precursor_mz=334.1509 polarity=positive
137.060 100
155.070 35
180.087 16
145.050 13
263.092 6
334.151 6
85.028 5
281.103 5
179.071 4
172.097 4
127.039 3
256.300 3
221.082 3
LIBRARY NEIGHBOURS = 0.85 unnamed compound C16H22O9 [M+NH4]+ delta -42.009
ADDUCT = [M+NH4]+
NEUTRAL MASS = 316.1158
FORMULA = C14H20O8
FRAGMENTS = 155.070 C8H11O3+, 145.050 C6H9O4+, 137.060 C8H9O2+
CLASS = Organic oxygen compounds > Organooxygen compounds > Carbohydrates and carbohydrate conjugates
NP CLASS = Shikimates and Phenylpropanoids; Phenylethanoids (C6-C2); Phenylethanoids
SMILES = OCCc1ccc(OC2OC(CO)C(O)C(O)C2O)c(O)c1
NAME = 2-Hydroxy-4-(2-hydroxyethyl)phenyl-beta-D-glucopyranoside
REPORTED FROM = Olea europaea
INSTRUMENT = Orbitrap ID-X
COLLISION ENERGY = NCE 15
